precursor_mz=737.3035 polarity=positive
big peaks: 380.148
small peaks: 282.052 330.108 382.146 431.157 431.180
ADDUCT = [2M+Na]+
NEUTRAL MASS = 357.1576
FORMULA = C20H23NO5
FRAGMENTS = 380.148 C20H23NNaO5+
SMILES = COc1ccc(OC)c(C(C)NC(=O)CCc2ccc(C(=O)O)cc2)c1
NAME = 4-(2-{[1-(2,5-dimethoxyphenyl)ethyl]carbamoyl}ethyl)benzoic acid
INSTRUMENT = Bruker timsTOF Pro 2
COLLISION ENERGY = 40 eV
CCS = 251.9
